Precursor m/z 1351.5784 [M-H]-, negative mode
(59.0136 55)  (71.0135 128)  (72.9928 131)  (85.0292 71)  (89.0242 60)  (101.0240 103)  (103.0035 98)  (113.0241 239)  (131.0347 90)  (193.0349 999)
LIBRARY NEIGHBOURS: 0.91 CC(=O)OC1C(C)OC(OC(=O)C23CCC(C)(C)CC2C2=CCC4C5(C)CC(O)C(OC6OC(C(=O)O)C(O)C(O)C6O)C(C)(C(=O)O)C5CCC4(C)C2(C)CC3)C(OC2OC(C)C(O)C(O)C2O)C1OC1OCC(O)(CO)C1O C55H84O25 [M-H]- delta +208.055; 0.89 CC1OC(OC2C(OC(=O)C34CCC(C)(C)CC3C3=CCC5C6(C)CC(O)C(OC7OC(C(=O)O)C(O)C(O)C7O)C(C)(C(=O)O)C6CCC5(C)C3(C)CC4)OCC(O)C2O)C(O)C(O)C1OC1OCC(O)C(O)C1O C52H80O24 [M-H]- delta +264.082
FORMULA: C62H96O32
FRAGMENTS: 193.0349 C6H9O7-, 131.0347 C5H7O4-, 113.0241 C5H5O3-, 103.0035 C3H3O4-, 101.0240 C4H5O3-, 85.0292 C4H5O2-, 72.9928 C2HO3-, 71.0135 C3H3O2-
DIAGNOSTIC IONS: 113.0241 = hexuronic-acid or hexose ring fragment; 59.0136 = acetate or sugar cross-ring ion
RDBE: 15
SMILES: C(=O)(OC1OC(C)C(OC(C)=O)C(OC2OC(CO)C(O)C(O)C2O)C1OC1OC(C)C(O)C(OC2OC(CO)C(O)C(O)C2O)C1O)C12CCC3(C)C(=CCC4C5(C)CC(O)C(OC6OC(C(=O)O)C(O)C(O)C6O)C(C)(C(=O)O)C5CCC43C)C1CC(C)(C)CC2O
INSTRUMENT: Orbitrap ID-X
COLLISION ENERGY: NCE 30
